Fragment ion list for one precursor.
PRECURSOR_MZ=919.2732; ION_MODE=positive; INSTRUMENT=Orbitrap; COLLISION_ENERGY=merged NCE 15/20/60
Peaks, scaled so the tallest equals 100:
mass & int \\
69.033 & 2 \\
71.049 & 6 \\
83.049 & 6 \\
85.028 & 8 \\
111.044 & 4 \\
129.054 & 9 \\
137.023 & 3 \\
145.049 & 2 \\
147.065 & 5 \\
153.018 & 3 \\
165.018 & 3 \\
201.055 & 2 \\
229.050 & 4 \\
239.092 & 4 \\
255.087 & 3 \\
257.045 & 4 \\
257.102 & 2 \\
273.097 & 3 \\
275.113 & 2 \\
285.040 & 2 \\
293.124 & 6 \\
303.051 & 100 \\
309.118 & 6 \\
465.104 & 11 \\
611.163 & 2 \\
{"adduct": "[M+H]+", "formula": "C39H50O25", "class": "Phenylpropanoids and polyketides > Flavonoids > Flavonoid glycosides", "np_class": "Shikimates and Phenylpropanoids; Flavonoids", "smiles": "CC1OC(OCC2OC(Oc3c(-c4ccc(O)c(O)c4)oc4cc(O)cc(O)c4c3=O)C(OC3OC(C)C(O)C(OC4OC(CO)C(O)C(O)C4O)C3O)C(O)C2O)C(O)C(O)C1O"}
